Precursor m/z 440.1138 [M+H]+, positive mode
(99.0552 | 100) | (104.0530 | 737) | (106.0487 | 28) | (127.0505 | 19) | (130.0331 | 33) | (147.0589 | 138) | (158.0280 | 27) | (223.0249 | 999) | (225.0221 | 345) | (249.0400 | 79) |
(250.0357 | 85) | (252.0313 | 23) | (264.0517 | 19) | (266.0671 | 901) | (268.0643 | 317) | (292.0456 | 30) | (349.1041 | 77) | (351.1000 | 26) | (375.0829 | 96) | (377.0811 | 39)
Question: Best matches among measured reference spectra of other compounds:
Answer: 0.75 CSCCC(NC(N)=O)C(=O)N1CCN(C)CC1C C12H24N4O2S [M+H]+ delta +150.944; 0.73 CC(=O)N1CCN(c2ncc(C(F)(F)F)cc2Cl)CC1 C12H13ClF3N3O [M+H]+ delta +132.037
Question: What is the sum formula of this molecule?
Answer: C16H21ClF3N5O2S
Question: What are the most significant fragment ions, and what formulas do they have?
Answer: 147.0589 C5H11N2OS+; 104.0530 C4H10NS+; 99.0552 C4H7N2O+
Question: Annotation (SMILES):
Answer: CSCCC(NC(N)=O)C(=O)N1CCN(c2ncc(C(F)(F)F)cc2Cl)CC1
Question: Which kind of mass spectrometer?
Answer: Bruker timsTOF Pro 2
Question: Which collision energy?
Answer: 40 eV
Question: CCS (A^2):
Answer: 199.8
